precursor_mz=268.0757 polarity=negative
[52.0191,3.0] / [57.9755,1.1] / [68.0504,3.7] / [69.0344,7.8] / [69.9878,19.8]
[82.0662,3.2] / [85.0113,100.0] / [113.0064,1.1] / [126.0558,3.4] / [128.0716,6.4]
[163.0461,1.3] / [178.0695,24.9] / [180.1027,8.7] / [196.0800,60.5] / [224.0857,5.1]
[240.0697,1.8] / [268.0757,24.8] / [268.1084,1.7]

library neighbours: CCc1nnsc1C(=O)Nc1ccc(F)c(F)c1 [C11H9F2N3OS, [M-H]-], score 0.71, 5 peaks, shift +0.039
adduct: [M-H]-
candidate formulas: C11H15N3O3S (-1.6 ppm), C13H16ClNO3 (+4.1 ppm), C12H16NO4P (+4.8 ppm); 14 CHNOPSFCl formulas within 5 ppm
formula: C11H15N3O3S
smiles: C(C)c1nnsc1C(=O)N1CCCC(C(=O)O)C1
instrument: Orbitrap ID-X, MSn scans merged into one pseudo-MS2
collision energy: stepped or merged NCE 20/30/40/60
